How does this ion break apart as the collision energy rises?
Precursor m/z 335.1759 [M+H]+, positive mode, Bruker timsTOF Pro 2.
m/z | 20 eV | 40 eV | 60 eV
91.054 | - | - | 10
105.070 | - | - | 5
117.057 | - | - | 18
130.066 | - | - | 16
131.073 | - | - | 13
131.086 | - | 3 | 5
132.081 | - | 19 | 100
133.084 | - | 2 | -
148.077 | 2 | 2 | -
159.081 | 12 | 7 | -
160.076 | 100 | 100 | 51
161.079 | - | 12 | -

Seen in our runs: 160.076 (C10H10NO+) tops the low-energy scan, 132.081 (C9H10N+) tops the high-energy scan.
1. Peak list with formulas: 160.076 C10H10NO+; 159.081 C11H11O+; 132.081 C9H10N+; 131.073 C9H9N+; 130.066 C9H8N+; 117.057 C8H7N+
2. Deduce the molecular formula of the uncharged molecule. C21H22N2O2
3. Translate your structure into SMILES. CN1C(=O)Cc2cc(CNC(=O)c3cccc4c3CCCC4)ccc21
